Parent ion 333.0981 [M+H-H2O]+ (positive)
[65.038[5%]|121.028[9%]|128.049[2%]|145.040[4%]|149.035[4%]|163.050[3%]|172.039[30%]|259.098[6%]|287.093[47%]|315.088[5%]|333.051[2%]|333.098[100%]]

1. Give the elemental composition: C18H14N4O4
2. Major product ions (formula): 287.093 C17H11N4O+, 259.098 C16H11N4+, 121.028 C7H5O2+
3. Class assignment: Benzoic acids and derivatives
4. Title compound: Bisanilinopyrimidine, 3q
5. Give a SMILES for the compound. O=C(O)c1cccc(Nc2nccc(Nc3ccccc3C(=O)O)n2)c1
6. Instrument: Orbitrap ID-X
7. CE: merged NCE 20/60
